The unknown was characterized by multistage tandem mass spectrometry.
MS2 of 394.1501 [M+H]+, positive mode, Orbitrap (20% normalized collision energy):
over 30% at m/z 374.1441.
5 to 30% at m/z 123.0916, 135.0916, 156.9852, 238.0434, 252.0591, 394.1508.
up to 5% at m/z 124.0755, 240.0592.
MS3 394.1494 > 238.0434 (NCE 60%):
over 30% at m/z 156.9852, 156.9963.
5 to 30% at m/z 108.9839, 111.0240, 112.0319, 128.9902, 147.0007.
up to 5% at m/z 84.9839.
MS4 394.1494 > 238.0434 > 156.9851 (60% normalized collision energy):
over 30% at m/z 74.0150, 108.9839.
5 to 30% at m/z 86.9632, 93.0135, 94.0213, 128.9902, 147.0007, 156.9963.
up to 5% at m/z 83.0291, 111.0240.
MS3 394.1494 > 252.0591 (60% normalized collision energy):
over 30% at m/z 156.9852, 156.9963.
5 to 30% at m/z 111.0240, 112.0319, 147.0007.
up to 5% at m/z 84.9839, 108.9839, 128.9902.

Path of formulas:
C20H23ClF2N3O+ -(C8H13FN2)-> C12H10ClFNO+ -(C5H7N)-> C7H3ClFO+
C20H23ClF2N3O+ -(C7H11FN2)-> C13H12ClFNO+
Predicted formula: C20H22ClF2N3O. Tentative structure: Cc1ccc(CNCC2(F)CCN(C(=O)c3ccc(F)c(Cl)c3)CC2)nc1. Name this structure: Befiradol.
